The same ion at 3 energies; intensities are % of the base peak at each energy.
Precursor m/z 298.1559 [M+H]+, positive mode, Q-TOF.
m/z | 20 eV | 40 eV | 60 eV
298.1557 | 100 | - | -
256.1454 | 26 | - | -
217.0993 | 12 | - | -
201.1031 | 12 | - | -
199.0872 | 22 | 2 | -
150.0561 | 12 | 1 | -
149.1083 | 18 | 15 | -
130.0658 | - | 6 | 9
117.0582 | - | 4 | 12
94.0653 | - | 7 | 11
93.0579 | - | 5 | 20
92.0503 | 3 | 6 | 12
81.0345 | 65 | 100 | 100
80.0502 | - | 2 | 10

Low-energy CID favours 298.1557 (C17H20N3O2+), whereas high-energy CID favours 81.0345 (C5H5O+).
Question: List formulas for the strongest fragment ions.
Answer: 256.1454 C15H18N3O+, 201.1031 C12H13N2O+, 199.0872 C12H11N2O+, 150.0561 C8H8NO2+, 149.1083 C9H13N2+, 117.0582 C8H7N+, 94.0653 C6H8N+, 93.0579 C6H7N+
Question: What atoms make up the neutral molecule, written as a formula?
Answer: C17H19N3O2
Question: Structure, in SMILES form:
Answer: O=C1CC(NCc2ccco2)C(c2cccnc2)N1C1CC1
Question: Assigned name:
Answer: (4R,5S)-1-cyclopropyl-4-{[(furan-2-yl)methyl]amino}-5-(pyridin-3-yl)pyrrolidin-2-one
